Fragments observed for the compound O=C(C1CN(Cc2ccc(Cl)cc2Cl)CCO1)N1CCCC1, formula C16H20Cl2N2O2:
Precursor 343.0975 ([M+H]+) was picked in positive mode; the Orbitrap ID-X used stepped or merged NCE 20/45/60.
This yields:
m/z 158.9763 I 100 ion C7H5Cl2+, m/z 343.0976 I 79 ion C16H21Cl2N2O2+, m/z 98.0599 I 6 ion C5H8NO+, m/z 244.0295 I 6 ion C11H12Cl2NO+, m/z 126.0912 I 3 ion C7H12NO+, m/z 72.0806 I 3 ion C4H10N+
